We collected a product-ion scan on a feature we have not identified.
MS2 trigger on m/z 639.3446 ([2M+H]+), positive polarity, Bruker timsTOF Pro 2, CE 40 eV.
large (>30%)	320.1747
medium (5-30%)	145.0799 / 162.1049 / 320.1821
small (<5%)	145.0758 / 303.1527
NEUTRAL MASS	319.1685
PRECURSOR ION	C40H43N6O2+
FRAGMENTS	320.1747 C20H22N3O+
FORMULA	C20H21N3O
RDBE	12
GROUPS	amide; benzene ring; pyridine
SMILES	O=C(NCCc1c[nH]c2ncccc12)C1CCCc2ccccc21
NAME	N-(2-{1H-pyrrolo[2,3-b]pyridin-3-yl}ethyl)-1,2,3,4-tetrahydronaphthalene-1-carboxamide
